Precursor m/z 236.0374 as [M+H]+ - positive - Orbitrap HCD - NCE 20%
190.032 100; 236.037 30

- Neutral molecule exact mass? 235.0303
- MolecularFormula: C11H9NO3S
- Give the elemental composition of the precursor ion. C11H10NO3S+
- Assign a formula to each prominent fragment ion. 190.032 C10H8NOS+
- Resolved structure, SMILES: O=C(O)Cc1csc(-c2ccc(O)cc2)n1
